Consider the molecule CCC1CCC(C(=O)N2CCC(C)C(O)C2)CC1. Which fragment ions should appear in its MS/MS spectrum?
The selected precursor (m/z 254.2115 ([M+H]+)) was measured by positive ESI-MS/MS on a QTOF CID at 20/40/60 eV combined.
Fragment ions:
# weak [0-5%]
139.1121 [C9H15O+]
# medium [5-30%]
69.0705 [C5H9+]; 236.2013 [C15H26NO+]
# strong [30-100%]
98.0970 [C6H12N+]; 111.1173 [C8H15+]; 116.1073 [C6H14NO+]; 254.2118 [C15H28NO2+]
Ion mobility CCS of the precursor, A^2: 163.4
